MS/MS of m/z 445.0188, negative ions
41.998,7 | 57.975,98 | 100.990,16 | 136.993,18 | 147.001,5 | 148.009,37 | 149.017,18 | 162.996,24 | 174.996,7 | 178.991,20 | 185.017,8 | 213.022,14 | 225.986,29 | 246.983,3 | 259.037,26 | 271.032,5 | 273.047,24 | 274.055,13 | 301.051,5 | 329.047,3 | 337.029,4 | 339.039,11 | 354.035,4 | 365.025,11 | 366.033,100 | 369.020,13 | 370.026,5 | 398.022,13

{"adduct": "[M-H]-", "formula": "C19H15ClN4O3S2", "diagnostic_ions": "41.998 = cyanate", "smiles": "CS(=O)(=O)c1ccc2nc(NC(=O)c3cccc(Cn4cc(Cl)cn4)c3)sc2c1", "instrument": "Orbitrap ID-X", "collision_energy": "NCE 60%"}
